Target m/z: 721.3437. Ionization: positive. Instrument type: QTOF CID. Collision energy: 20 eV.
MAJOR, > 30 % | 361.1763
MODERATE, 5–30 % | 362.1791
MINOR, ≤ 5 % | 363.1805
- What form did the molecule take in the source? [2M+H]+
- Deduce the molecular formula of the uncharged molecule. C19H24N2O5
- Main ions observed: 361.1763 C19H25N2O5+
- What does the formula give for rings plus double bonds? 9
